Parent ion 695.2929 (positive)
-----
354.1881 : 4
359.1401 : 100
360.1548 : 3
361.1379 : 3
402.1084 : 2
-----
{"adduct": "[2M+Na]+", "formula": "C17H24N2O3S", "instrument": "Bruker timsTOF Pro 2", "collision_energy": "20 eV", "ccs": "244.6"}
